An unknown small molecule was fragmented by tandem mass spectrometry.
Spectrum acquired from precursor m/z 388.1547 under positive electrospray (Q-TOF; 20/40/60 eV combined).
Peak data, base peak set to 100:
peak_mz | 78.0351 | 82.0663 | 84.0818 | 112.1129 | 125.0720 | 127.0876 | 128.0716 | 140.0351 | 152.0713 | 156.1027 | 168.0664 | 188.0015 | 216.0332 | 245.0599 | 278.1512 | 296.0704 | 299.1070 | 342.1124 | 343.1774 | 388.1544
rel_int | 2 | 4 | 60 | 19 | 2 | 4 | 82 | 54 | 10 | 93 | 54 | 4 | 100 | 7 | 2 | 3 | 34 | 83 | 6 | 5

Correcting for [M+H]+, the parent compound comes out at 388.1547 - 1.0073 = 387.1474 Da.
With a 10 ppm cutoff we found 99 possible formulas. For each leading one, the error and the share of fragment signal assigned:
C24H21NO4 +0.9 ppm, 98%
C21H22FNO5 -2.0 ppm, 92%
C16H25N3O6S +2.6 ppm, 100%
C19H22ClN5O2 +3.2 ppm, 99%
C18H22N5O3P +3.6 ppm, 100%
C18H22N5O3P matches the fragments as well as C16H25N3O6S; still, the formula is C16H25N3O6S (+2.6 ppm, RDBE 6).
Product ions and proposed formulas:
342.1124 C14H20N3O5S+, loss of ethanol (C2H6O)
299.1070 C13H19N2O4S+, loss of C3H7NO2
245.0599 C9H13N2O4S+, loss of C7H13NO2
216.0332 C8H10NO4S+, loss of C8H16N2O2
156.1027 C8H14NO2+, loss of C8H12N2O4S
152.0713 C8H10NO2+, loss of C8H16N2O4S
128.0716 C6H10NO2+, loss of C10H16N2O4S
112.1129 C7H14N+, loss of C9H12N2O6S
84.0818 C5H10N+, loss of C11H16N2O6S; tetrahydropyridinium (piperidine type)
Fragment-to-structure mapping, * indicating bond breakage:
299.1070 *CCC(CC*)NS(=O)(=O)c1cc(C(=O)OCC)n(C)c1
245.0599 *C(*)NS(=O)(=O)c1cc(C(=O)OCC)n(C)c1
216.0332 *S(=O)(=O)c1cc(C(=O)OCC)n(C)c1
156.1027 *C1CCN(C(=O)OCC)CC1
Annotated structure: ethyl 4-[5-(ethoxycarbonyl)-1-methyl-1H-pyrrole-3-sulfonamido]piperidine-1-carboxylate (C16H25N3O6S), CCOC(=O)c1cc(S(=O)(=O)NC2CCN(C(=O)OCC)CC2)cn1C
